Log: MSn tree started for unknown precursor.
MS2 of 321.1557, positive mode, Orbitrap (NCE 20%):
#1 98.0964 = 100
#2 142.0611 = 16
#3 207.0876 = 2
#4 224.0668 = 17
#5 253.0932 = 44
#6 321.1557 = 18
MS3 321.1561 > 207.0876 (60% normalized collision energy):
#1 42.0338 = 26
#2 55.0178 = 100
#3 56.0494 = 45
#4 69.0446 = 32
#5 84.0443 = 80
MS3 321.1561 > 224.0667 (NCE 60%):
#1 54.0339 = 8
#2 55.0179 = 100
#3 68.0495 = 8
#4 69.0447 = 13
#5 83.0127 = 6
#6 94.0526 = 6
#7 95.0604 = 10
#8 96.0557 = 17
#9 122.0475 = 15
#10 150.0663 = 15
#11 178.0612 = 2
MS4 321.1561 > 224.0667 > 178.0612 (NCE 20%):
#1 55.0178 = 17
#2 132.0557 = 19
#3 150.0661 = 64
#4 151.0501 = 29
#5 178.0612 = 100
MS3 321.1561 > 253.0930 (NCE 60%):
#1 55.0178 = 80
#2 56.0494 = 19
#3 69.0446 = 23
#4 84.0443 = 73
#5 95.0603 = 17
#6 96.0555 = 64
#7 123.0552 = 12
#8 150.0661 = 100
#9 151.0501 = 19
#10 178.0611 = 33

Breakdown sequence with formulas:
C15H21N4O4+ -(C6H10O2)-> C9H11N4O2+
C15H21N4O4+ -(C6H11N)-> C9H10N3O4+ -(CH2O2)-> C8H8N3O2+
C15H21N4O4+ -(C5H8)-> C10H13N4O4+
How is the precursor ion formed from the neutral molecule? [M+H]+. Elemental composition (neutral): C15H20N4O4. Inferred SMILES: O=C(O)Cn1cc(NC(=O)C2CC(=O)N(C3CCCC3)C2)cn1.
